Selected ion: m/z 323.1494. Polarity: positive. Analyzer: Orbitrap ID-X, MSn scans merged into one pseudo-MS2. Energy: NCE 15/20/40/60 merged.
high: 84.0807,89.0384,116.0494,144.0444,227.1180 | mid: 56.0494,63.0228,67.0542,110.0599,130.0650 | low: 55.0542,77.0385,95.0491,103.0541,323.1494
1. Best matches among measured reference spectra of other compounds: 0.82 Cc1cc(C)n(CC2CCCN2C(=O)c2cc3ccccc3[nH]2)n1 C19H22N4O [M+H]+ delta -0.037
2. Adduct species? [M+H]+
3. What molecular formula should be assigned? C18H18N4O2
4. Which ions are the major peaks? 227.1180 C14H15N2O+; 144.0444 C9H6NO+; 116.0494 C8H6N+; 110.0599 C6H8NO+; 84.0807 C5H10N+
5. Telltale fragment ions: 84.0807 = tetrahydropyridinium (piperidine type), 77.0385 = phenyl
6. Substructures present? amide; benzene ring; indole; piperidine
7. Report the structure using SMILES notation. O=C(c1cc2ccccc2[nH]1)N1CCCC(Oc2cnccn2)C1
